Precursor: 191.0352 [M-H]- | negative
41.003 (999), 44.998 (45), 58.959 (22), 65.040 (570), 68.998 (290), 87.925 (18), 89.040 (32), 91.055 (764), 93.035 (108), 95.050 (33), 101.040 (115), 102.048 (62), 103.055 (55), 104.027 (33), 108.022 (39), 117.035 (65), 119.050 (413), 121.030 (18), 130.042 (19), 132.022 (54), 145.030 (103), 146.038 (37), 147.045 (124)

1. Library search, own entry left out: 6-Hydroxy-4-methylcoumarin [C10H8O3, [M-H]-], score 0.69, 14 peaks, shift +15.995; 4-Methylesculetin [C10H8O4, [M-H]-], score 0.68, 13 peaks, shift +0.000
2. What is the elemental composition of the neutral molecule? C10H8O4
3. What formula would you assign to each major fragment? 147.045 C9H7O2-; 119.050 C8H7O-; 101.040 C8H5-; 93.035 C6H5O-; 91.055 C7H7-; 68.998 C3HO2-; 65.040 C5H5-; 41.003 C2HO-
4. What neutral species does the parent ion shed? CO2 (carbon dioxide) to 147.045
5. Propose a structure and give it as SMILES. O=C(O)C1=Cc2cccc(O)c2OC1
6. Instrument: Orbitrap ID-X
7. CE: NCE 60%
